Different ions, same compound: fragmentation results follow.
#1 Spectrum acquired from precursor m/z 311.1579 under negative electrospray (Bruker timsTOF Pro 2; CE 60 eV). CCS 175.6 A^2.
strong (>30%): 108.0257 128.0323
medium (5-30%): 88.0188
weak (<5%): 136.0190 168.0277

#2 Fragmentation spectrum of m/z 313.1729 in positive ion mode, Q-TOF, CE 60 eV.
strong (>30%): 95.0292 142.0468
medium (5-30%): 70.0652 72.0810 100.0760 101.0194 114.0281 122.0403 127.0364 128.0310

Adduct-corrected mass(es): 312.1652 from 311.1579 as [M-H]-, 312.1656 from 313.1729 as [M+H]+.
{"formula": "C16H22F2N2O2", "fragments": "from the [M+H]+ precursor, 142.0468 C7H6F2N+; 122.0403 C7H5FN+; 100.0760 C5H10NO+; 95.0292 C6H4F+; 72.0810 C4H10N+", "smiles": "CC1(C)CC(NCC(=O)Nc2cc(F)ccc2F)C(C)(C)O1"}
